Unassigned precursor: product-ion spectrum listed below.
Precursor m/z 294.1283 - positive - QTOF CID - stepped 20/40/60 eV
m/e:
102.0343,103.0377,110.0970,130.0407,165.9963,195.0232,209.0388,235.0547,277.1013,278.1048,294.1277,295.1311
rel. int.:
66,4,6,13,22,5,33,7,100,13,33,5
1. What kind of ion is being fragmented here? [M+H]+
2. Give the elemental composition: C14H19N3O2S
3. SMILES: CC(N)C1CCCN(S(=O)(=O)c2cccc(C#N)c2)C1
